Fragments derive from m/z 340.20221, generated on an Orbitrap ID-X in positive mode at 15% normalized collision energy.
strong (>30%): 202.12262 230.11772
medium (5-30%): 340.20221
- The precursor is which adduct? [M+H]+
- Formulas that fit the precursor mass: C12H27ClFN7O (-0.1 ppm), C20H25N3O2 (+0.8 ppm), C10H26FN9OS (-4.6 ppm), C19H30ClNO2 (-4.6 ppm); 15 CHNOPSFCl formulas within 5 ppm
- Molecular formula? C20H25N3O2
- What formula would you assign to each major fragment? 230.11772 C14H16NO2+; 202.12262 C13H16NO+
- Propose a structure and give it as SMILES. CCC(C)C(C(=O)NCCn1cccc1)N1Cc2ccccc2C1=O
